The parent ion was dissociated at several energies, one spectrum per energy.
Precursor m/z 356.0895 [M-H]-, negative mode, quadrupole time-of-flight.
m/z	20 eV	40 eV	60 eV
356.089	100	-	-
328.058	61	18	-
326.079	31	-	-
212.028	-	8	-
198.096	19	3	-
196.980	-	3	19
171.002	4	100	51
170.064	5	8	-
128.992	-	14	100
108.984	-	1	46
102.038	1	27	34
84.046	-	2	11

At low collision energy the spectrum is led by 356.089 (C17H20ClFNO2S-); at high energy, 128.992 (C6H3ClF-) takes over.
Which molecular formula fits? C17H21ClFNO2S. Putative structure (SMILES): CCSC1(CNC(=O)C2CCOC2c2ccc(Cl)c(F)c2)CC1.
